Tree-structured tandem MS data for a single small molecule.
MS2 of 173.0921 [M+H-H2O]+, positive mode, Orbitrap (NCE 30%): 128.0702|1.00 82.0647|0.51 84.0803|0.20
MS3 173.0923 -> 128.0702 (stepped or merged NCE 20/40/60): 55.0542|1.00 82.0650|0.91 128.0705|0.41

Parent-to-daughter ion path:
C7H13N2O3+ -(CH3NO)-> C6H10NO2+
Q: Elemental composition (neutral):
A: C7H14N2O4
Q: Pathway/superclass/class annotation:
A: Amino acids and Peptides > Small peptides
Q: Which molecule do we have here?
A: 2,6-Diaminopimelic acid
Q: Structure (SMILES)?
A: NC(CCCC(N)C(=O)O)C(=O)O
